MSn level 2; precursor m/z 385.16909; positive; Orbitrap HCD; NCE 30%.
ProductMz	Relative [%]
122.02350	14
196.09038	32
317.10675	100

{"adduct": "[M+H]+", "neutral_mass": "384.1620", "formula": "C20H24N4O2S", "fragments": "317.10675 C15H17N4O2S+; 196.09038 C9H14N3S+; 122.02350 C6H4NO2+", "smiles": "O=C(c1ccc(OC2CCCC2)nc1)N1CC2CN(c3nccs3)CC2C1", "name": "2-(cyclopentyloxy)-5-[5-(1,3-thiazol-2-yl)-octahydropyrrolo[3,4-c]pyrrole-2-carbonyl]pyridine"}
